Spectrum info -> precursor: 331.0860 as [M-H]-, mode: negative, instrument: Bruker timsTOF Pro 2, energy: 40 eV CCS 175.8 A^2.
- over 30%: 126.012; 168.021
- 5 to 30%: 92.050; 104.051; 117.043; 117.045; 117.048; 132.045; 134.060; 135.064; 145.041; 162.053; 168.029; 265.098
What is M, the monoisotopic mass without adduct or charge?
332.0928
Fragment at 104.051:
C7H6N-
Identify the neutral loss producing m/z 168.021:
C9H9NO2
Give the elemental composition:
C17H17ClN2O3
Groups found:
amide, alcohol, benzene ring, aryl chloride
Elucidated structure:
CC(=O)Nc1ccc(Cl)c(C(=O)NC(CO)c2ccccc2)c1
